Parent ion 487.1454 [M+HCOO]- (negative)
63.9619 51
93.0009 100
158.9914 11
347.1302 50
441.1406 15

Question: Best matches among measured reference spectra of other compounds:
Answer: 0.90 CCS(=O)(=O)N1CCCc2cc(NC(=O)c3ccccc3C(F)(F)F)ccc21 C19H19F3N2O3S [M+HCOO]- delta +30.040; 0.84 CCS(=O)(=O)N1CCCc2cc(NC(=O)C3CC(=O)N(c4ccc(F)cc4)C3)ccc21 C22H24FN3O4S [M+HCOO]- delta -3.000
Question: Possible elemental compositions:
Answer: C22H23FN4O3S (-0.7 ppm), C24H24ClF5 (-3.3 ppm), C20H23ClN8S (+3.9 ppm); 122 CHNOPSFCl formulas within 5 ppm
Question: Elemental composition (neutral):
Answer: C22H23FN4O3S
Question: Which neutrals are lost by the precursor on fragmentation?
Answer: CH2O2 (formic acid from the adduct) to 441.1406
Question: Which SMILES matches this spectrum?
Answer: CCS(=O)(=O)N1CCCc2cc(NC(=O)c3cc(-c4ccc(F)cc4)nn3C)ccc21
Question: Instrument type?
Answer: Orbitrap ID-X
Question: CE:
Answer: NCE 20/30/60 merged
